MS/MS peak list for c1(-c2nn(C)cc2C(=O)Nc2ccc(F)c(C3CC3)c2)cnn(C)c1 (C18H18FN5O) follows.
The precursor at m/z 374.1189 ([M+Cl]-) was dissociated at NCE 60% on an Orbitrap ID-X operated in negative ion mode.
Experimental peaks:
strong (>30%): 154.087 140.071 150.072
